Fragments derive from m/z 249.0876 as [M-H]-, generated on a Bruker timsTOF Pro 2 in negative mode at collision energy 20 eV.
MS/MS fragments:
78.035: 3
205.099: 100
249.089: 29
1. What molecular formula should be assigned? C12H14N2O4
2. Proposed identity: 4-[(3-methyloxolan-3-yl)carbamoyl]pyridine-2-carboxylic acid
3. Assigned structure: CC1(NC(=O)c2ccnc(C(=O)O)c2)CCOC1
